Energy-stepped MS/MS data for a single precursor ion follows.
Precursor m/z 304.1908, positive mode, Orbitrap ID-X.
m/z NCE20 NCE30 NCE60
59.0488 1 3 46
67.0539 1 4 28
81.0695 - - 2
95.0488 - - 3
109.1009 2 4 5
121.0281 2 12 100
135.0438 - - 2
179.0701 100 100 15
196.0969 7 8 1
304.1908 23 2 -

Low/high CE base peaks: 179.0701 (C10H11O3+) / 121.0281 (C7H5O2+).
adduct	[M+H]+
fragments	179.0701 C10H11O3+; 121.0281 C7H5O2+; 67.0539 C5H7+; 59.0488 C3H7O+
formula	C18H25NO3
smiles	COCCOc1ccc(C(=O)NCCC2=CCCCC2)cc1
